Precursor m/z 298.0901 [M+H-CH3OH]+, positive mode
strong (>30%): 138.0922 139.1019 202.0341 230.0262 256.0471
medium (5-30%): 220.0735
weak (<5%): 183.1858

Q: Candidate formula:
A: C15H20FNO4S
Q: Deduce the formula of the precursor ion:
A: C14H17FNO3S+
Q: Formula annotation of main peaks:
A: 202.0341 C8H9FNO2S+
Q: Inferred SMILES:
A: COC1CCC2OCCN(S(=O)(=O)c3ccccc3F)C2C1
Q: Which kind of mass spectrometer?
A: Bruker timsTOF Pro 2
Q: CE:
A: 20 eV
Q: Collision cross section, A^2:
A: 156.1
